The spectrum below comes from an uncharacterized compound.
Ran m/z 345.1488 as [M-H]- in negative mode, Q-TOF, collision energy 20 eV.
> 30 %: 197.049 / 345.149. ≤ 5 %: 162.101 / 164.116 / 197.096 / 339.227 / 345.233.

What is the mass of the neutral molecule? 346.1560
What's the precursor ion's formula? C18H22ClN4O-
Assigned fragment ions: 197.049 C9H10ClN2O-
m/z 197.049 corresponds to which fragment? C9H10ClN2O-
What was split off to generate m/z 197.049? C9H12N2
Formula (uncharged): C18H23ClN4O
IHD? 9
Substructures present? urea; benzene ring; pyrrolidine; pyrazole; aryl chloride
Compound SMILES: CC(NC(=O)N1CCCC1Cc1ccnn1C)c1ccc(Cl)cc1
